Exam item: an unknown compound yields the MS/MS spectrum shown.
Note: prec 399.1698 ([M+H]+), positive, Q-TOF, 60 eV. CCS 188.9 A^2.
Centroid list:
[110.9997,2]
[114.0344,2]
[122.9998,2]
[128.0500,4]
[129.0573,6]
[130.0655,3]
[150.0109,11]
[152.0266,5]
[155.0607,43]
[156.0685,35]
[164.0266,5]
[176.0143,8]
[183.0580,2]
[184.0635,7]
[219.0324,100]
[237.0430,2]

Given [M+H]+, one obtains M = 399.1698 - 1.0073 = 398.1625 Da.
Formula: C20H23ClN6O, +0.8 ppm, RDBE 12 (one of 121 candidates at 10 ppm).
Annotated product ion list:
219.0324 C11H8ClN2O+, loss of C9H16N4
156.0685 C10H8N2+, loss of C10H16ClN4O
155.0607 C10H7N2+, loss of C10H17ClN4O
Parts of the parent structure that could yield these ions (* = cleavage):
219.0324 *C(=O)c1cc(C)n(-c2ccccc2Cl)n1
156.0685 *c1cc(C)n(-c2ccccc2*)n1
155.0607 *c1cc(C)n(-c2ccccc2*)n1
What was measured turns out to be CCc1nc(C2CCN(C(=O)c3cc(C)n(-c4ccccc4Cl)n3)CC2)n[nH]1, i.e. C20H23ClN6O.
